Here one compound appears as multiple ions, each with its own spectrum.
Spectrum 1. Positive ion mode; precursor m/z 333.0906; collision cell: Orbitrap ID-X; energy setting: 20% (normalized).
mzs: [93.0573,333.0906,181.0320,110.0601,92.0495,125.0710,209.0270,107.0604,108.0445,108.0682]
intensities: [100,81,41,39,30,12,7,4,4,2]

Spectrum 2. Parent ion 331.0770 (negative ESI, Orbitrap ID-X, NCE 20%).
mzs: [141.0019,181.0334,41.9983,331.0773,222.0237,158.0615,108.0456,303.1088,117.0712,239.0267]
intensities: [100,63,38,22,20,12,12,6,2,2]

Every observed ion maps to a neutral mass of 332.0833 from 333.0906 as [M+H]+, 332.0843 from 331.0770 as [M-H]-.
Formula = C16H16N2O4S
Fragments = from the [M-H]- precursor, 222.0237 C10H8NO3S-; 181.0334 C9H9O2S-; 158.0615 C10H8NO-; 141.0019 C6H5O2S-; 41.9983 CNO-
Smiles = O=C(NOCc1cccnc1)C1CCS(=O)(=O)c2ccccc21
